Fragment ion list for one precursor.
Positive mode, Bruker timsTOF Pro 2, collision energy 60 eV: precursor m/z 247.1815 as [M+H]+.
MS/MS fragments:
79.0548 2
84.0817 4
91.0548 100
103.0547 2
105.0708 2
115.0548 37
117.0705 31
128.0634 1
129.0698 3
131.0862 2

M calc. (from [M+H]+): 247.1815 - 1.0073 = 246.1742 Da
How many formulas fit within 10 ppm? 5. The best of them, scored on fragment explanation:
C12H23FN2O2 -0.5 ppm, 0%
C13H27O2P -2.6 ppm, 0%
C14H27ClO -3.3 ppm, 0%
C15H22N2O +4.1 ppm, 95%
Top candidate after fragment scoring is C15H22N2O at +4.1 ppm with RDBE 6.
Which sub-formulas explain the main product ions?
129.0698 C10H9+, loss of C5H14N2O
117.0705 C9H9+, loss of C6H14N2O
115.0548 C9H7+, loss of C6H16N2O
91.0548 C7H7+, loss of C8H16N2O; benzyl/tropylium
84.0817 C5H10N+, loss of C10H13NO; tetrahydropyridinium (piperidine type)
Fragment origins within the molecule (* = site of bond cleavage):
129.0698 *CCC(*)Cc1ccccc1
117.0705 *CC(*)Cc1ccccc1
115.0548 *CC(*)Cc1ccccc1
91.0548 *Cc1ccccc1
Assigned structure C1CCN(C(=O)CCN)C(Cc2ccccc2)C1; molecular formula C15H22N2O.
